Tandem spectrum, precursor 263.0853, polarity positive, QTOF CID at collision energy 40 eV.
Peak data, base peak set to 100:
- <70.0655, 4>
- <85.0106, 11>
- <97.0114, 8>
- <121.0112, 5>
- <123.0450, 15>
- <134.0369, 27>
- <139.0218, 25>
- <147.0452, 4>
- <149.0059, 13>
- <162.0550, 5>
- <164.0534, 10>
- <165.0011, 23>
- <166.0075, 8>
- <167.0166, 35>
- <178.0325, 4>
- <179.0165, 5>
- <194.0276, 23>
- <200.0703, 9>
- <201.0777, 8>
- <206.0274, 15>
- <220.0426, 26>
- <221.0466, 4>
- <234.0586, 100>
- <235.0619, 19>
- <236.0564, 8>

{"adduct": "[M+H]+", "formula": "C13H14N2O2S", "groups": "phenol; secondary amine; benzene ring; pyrrolidine; thiazole", "name": "4-[2-(pyrrolidin-3-yl)-1,3-thiazol-4-yl]benzene-1,3-diol", "smiles": "Oc1ccc(-c2csc(C3CCNC3)n2)c(O)c1"}
